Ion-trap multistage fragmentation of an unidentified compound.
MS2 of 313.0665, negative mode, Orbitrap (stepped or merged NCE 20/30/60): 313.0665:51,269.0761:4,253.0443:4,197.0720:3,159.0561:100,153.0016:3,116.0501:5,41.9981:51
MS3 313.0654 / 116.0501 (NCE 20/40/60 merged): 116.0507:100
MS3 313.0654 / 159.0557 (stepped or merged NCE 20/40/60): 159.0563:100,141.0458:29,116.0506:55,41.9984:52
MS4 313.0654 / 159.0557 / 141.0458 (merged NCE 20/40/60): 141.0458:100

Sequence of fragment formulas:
C16H13N2O3S-, minus C8H7NO3S gives C8H6N-
C16H13N2O3S-, minus C7H6O2S gives C9H7N2O-, minus H2O gives C9H5N2-
adduct	[M-H]-
formula	C16H14N2O3S
smiles	O=C(O)CC(NC(=O)c1ccc2cc[nH]c2c1)c1cccs1
name	3-[(1H-indol-6-yl)formamido]-3-(thiophen-2-yl)propanoic acid
